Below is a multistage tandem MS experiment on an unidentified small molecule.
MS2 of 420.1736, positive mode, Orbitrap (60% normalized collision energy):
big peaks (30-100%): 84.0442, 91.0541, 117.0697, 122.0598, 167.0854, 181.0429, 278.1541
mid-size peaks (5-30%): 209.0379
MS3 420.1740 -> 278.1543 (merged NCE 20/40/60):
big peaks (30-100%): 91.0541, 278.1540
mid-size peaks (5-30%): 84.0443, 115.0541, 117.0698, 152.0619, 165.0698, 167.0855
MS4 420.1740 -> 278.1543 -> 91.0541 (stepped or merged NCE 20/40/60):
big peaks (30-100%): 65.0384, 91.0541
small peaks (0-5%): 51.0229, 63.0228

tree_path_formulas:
C24H26N3O2S+ -(C5H6N2OS)-> C19H20NO+ -(C12H13NO)-> C7H7+
By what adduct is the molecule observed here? [M+H]+
What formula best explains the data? C24H25N3O2S
Annotated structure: Cc1cnc2n(c1=O)C(CC(=O)NCCC(c1ccccc1)c1ccccc1)CS2
